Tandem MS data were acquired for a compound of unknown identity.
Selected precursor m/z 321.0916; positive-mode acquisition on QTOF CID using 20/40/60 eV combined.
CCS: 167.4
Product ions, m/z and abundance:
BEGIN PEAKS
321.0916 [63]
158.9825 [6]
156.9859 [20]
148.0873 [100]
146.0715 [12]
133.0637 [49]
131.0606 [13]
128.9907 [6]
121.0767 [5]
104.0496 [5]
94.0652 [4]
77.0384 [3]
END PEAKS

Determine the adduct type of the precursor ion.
[M+H]+
Suggest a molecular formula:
C15H14ClFN4O
Functional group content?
amide, aniline nitrogen, benzene ring, pyrrolidine, aryl fluoride, aryl chloride
Enter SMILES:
Nc1ccc(C2CCCN2C(=O)c2c(F)cccc2Cl)nn1
Compound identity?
6-[1-(2-chloro-6-fluorobenzoyl)pyrrolidin-2-yl]pyridazin-3-amine
